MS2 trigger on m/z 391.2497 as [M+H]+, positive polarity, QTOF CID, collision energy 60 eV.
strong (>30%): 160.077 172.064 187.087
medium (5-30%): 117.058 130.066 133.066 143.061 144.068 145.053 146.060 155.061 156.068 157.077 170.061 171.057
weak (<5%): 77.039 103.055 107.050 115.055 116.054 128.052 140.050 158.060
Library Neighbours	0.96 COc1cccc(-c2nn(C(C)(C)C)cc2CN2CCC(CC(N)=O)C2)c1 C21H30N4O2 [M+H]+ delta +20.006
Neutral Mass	390.2420
Formula	C24H30N4O
Precursor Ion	C24H31N4O+
Fragments	187.087 C11H11N2O+; 172.064 C10H8N2O+; 144.068 C9H8N2+
Rdbe	12
Smiles	COc1cccc(-c2nn(C(C)(C)C)cc2CN2CCCC2c2ccncc2)c1
